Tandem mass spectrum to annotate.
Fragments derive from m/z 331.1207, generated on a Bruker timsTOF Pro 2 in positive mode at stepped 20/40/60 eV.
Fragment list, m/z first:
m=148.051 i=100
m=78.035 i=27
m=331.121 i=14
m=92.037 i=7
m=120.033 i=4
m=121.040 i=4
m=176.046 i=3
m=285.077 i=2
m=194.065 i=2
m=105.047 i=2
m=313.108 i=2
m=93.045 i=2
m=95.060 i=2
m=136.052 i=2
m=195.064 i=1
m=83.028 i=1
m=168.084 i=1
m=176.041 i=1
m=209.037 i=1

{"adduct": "[M+H]+", "precursor_ion": "C16H16FN4O3+", "formula": "C16H15FN4O3", "groups": "amide, benzene ring, pyridine, aryl fluoride", "smiles": "c1(NC(=O)Cn2nc3ccccn3c2=O)ccc(F)cc1OCC"}
